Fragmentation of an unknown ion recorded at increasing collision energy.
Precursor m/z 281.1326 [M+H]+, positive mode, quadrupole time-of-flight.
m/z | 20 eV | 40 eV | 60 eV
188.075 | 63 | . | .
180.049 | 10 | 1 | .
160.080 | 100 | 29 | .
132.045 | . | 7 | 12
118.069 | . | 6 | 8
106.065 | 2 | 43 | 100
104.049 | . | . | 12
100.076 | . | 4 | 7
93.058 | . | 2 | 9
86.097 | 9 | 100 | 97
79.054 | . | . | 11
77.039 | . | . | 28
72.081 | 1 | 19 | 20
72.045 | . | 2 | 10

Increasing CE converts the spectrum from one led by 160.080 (C7H14NOS+) to one led by 106.065 (C7H8N+).
Formula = C14H20N2O2S
Smiles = CCN(CC)C(=O)CSCC(=O)Nc1ccccc1
